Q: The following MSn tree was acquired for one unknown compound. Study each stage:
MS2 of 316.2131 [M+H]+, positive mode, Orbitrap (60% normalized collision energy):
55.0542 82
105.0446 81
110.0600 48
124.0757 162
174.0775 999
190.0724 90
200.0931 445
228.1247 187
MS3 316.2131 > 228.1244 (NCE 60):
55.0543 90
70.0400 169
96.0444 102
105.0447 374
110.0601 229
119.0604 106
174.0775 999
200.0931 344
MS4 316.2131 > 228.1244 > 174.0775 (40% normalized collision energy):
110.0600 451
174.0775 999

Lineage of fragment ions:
C17H26N5O+ -(C5H12O)-> C12H14N5+ -(C4H6)-> C8H8N5+
So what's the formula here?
C17H25N5O
Deduced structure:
C1CN(c2nnc(-c3ccccn3)n2CC(C)C)CCC1OC
